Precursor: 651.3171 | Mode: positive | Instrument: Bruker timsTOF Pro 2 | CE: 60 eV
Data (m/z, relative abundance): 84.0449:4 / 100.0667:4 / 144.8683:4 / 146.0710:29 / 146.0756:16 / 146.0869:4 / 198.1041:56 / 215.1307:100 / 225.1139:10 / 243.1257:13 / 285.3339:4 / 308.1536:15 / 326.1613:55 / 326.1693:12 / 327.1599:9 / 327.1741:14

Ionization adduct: [2M+H]+. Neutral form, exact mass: 325.1539. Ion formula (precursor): C34H39N10O4+. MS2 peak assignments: 326.1613 C17H20N5O2+, 308.1536 C17H18N5O+, 225.1139 C13H13N4+, 198.1041 C12H12N3+, 146.0710 C8H8N3+. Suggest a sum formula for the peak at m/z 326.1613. C17H20N5O2+. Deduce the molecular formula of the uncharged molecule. C17H19N5O2. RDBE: 11. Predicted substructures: amide, lactam, benzene ring, pyrrolidine. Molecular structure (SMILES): c1cccc(-c2n[nH]c(C3CCCN3C(=O)C3CCC(=O)N3)n2)c1. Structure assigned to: 5-[2-(3-phenyl-1H-1,2,4-triazol-5-yl)pyrrolidine-1-carbonyl]pyrrolidin-2-one.
